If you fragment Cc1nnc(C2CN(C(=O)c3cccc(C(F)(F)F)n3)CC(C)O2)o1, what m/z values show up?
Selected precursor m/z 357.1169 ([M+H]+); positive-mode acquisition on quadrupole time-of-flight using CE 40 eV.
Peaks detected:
146.022 100 C6H3F3N+
174.017 45 C7H3F3NO+
213.064 13 C10H8F3N2+
127.051 11 C5H7N2O2+
215.045 9
173.033 8 C7H4F3N2+
273.086 8 C12H12F3N2O2+
257.065 7 C10H8F3N4O+
110.061 5 C6H8NO+
231.075 4 C10H10F3N2O+
297.098 4 C15H13N4O3+
99.056 4 C4H7N2O+
